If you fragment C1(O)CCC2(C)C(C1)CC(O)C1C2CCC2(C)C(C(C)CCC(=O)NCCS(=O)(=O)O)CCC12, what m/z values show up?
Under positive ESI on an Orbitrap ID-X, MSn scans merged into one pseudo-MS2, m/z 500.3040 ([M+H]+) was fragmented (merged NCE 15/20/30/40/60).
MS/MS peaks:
<masses>81.0698 93.0699 95.0855 107.0855 126.0218 133.1012 201.1637 464.2828</masses>
<heights>37 31 34 37 100 31 34 99</heights>
